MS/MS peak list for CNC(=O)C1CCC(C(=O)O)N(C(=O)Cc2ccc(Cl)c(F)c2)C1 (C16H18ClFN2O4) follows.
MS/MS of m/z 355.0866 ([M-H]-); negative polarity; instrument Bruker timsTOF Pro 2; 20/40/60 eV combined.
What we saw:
```text
[72.0458,26] "C3H6NO-"
[82.0663,21] "C5H8N-"
[110.0612,40] "C6H8NO-"
[139.0878,70] "C7H11N2O-"
[141.1033,34] "C7H13N2O-"
[168.9866,32] "C8H3ClFO-"
[185.0937,1000]
[337.0756,222] "C16H15ClFN2O3-"
[355.0865,108] "C16H17ClFN2O4-"
```
Ion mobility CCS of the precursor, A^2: 179.4
